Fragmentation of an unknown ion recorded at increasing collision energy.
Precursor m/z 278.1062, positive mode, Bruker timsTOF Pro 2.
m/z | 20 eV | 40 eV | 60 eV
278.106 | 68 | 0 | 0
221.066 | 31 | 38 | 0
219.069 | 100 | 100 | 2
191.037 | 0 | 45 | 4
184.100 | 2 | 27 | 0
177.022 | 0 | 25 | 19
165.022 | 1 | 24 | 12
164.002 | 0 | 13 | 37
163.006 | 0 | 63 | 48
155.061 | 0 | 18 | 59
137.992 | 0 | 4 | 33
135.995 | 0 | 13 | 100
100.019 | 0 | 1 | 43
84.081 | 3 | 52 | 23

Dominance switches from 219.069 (C12H12ClN2+) to 135.995 (C7H3ClN+) across the collision energy range.
{"adduct": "[M+H]+", "formula": "C14H16ClN3O", "smiles": "CC(=O)NC1CCCN(c2ccc(C#N)c(Cl)c2)C1"}
